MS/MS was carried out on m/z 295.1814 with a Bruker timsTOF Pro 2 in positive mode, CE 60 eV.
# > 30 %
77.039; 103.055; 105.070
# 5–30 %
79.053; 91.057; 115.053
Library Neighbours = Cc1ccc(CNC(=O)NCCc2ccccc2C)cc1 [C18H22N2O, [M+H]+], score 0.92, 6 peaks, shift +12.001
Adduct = [M+H-CH3OH]+
Neutral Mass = 326.1994
Candidate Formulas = C14H32Cl2N4 (-0.2 ppm), C13H26N8S (+0.7 ppm), C20H26N2O2 (+2.8 ppm), C12H31ClN6S (-4.9 ppm), C16H32ClFO3 (-6.3 ppm); 27 CHNOPSFCl formulas within 10 ppm
Formula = C20H26N2O2
Fragments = 105.070 C8H9+, 103.055 C8H7+, 77.039 C6H5+
Groups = methoxy, urea, benzene ring
Smiles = COCC(Cc1ccccc1)N(C)C(=O)NCc1cccc(C)c1
